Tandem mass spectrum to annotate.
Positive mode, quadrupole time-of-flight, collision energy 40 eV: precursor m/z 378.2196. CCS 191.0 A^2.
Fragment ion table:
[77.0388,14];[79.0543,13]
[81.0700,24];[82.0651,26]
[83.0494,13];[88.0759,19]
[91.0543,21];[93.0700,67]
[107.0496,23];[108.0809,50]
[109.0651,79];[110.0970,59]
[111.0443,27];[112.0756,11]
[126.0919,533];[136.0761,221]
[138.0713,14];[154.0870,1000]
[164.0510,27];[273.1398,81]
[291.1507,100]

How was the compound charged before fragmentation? [M+H]+
State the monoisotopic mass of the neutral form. 377.2115
What's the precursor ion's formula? C20H29FN3O3+
Fragment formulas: 291.1507 C16H20FN2O2+; 273.1398 C16H18FN2O+; 136.0761 C8H10NO+; 126.0919 C7H12NO+; 109.0651 C7H9O+
What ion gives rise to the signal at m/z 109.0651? C7H9O+
Identify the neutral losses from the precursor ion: C4H9NO (morpholine) to 291.1507
Best-fit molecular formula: C20H28FN3O3
Degree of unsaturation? 8
Structural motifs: alcohol, tertiary amine, urea, benzene ring, morpholine, pyrrolidine, aryl fluoride
Suggested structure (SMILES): O=C(NCC(c1ccc(F)cc1)N1CCOCC1)N1CCC2CCC(O)C21
